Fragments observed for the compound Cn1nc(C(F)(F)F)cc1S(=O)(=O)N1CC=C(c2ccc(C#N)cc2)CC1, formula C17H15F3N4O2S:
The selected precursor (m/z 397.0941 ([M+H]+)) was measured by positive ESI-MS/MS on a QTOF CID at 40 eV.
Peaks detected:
81.044 | 8% C4H5N2+; 130.034 | 2%; 131.042 | 15% C5H5F2N2+; 150.041 | 38%; 151.048 | 10% C5H6F3N2+; 215.010 | 17% C5H6F3N2O2S+; 222.015 | 26%; 242.021 | 100%
